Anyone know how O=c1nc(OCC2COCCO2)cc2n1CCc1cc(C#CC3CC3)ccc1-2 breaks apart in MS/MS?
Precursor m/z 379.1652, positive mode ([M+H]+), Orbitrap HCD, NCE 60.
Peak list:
s [above 30% of base peak] | 279.1138	236.1077	57.0334	45.0334
m [5-30%] | 235.1238	208.1126	194.0967	193.0890	178.0780	165.0701	101.0595	75.0439	59.0490
w [below 5%] | 261.1031	181.1014	180.0811	167.0859	166.0781	73.0283	55.0541
